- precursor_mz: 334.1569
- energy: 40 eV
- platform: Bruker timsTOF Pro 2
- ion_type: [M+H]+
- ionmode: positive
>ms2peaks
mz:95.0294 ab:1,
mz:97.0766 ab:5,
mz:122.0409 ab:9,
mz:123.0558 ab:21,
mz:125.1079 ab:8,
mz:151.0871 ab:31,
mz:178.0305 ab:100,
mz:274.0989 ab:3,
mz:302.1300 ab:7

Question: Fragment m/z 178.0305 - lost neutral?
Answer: C8H16N2O
Question: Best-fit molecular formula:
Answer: C17H20FN3O3
Question: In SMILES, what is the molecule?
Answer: CCn1nc(C)c(C(=O)Nc2cc(C(=O)OC)cc(F)c2C)c1C
